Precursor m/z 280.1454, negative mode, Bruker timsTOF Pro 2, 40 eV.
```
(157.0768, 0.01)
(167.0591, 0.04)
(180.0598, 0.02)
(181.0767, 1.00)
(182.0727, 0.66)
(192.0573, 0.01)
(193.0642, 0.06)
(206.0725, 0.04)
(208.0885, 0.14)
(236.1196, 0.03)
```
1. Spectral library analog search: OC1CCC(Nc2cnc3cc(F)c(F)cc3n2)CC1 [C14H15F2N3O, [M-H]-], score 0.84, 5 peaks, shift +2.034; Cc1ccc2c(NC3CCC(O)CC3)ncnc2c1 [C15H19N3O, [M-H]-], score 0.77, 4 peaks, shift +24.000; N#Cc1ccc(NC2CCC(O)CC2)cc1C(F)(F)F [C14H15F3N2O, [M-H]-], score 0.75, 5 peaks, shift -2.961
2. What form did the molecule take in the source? [M-H]-
3. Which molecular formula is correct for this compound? C17H19N3O
4. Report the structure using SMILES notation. Cc1ccc2ncc(C#N)c(NC3CC(O)C3(C)C)c2c1
